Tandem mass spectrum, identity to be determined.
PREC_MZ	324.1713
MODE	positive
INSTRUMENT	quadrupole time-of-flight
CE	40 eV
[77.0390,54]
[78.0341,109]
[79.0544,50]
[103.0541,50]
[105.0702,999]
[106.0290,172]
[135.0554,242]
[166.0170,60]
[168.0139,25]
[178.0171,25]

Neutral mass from [M+H]+: 324.1713 - 1.0073 = 323.1640 Da.
Accurate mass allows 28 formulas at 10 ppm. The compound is C19H21N3O2 (+2.0 ppm, 11 rings plus double bonds).
Going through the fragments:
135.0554 C7H7N2O+, loss of C12H15NO
106.0290 C6H4NO+, loss of C13H18N2O
105.0702 C8H9+, loss of C11H13N3O2
103.0541 C8H7+, loss of C11H15N3O2
79.0544 C6H7+, loss of C13H15N3O2
78.0341 C5H4N+, loss of C14H18N2O2
77.0390 C6H5+, loss of C13H17N3O2; phenyl
Rough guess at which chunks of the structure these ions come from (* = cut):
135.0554 *CNC(=O)c1ccccn1
106.0290 *C(=O)c1ccccn1
105.0702 *Cc1cccc(C)c1
103.0541 *Cc1cccc(C)c1
So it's c1ccc(C)cc1CN(C(=O)CNC(=O)c1ccccn1)C1CC1, which fits C19H21N3O2.
